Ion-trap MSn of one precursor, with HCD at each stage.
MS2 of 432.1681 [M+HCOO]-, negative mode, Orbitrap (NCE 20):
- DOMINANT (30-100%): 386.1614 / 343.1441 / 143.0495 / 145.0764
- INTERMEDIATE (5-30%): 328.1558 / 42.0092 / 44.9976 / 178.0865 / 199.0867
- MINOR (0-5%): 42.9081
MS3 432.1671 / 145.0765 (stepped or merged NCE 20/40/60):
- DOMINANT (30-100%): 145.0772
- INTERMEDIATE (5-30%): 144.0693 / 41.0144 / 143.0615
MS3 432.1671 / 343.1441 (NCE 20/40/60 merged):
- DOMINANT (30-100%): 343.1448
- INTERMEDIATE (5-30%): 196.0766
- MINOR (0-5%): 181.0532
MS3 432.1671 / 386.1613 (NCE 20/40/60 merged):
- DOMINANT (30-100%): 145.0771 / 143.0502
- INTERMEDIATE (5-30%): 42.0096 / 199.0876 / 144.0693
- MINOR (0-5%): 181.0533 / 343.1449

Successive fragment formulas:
C23H22N5O4-, minus CH2O2 gives C22H20N5O2-
{"formula": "C22H21N5O2", "smiles": "Cc1cc(-n2nnnc2CNC(=O)COc2ccc3ccccc3c2)ccc1C"}
